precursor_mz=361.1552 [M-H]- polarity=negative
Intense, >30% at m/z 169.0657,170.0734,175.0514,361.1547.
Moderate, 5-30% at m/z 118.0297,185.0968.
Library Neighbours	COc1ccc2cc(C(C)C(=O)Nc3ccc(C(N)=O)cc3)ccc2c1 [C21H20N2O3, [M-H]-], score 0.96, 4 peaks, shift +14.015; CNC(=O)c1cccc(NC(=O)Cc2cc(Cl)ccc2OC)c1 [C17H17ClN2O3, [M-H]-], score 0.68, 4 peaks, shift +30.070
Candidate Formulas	C22H22N2O3 (-1.6 ppm), C14H24ClFN6O2 (-2.4 ppm), C12H25F3N4O3S (+7.0 ppm), C15H30ClF2O3P (+9.8 ppm); 76 CHNOPSFCl formulas within 10 ppm
Formula	C22H22N2O3
Fragments	185.0968 C13H13O-; 175.0514 C9H7N2O2-; 170.0734 C12H10O-; 169.0657 C12H9O-; 118.0297 C7H4NO-
Groups	amide; methoxy; benzene ring
Smiles	CNC(=O)c1ccc(NC(=O)C(C)c2ccc3cc(OC)ccc3c2)cc1
Instrument	Bruker timsTOF Pro 2
Collision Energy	20/40/60 eV combined
Ccs	214.7
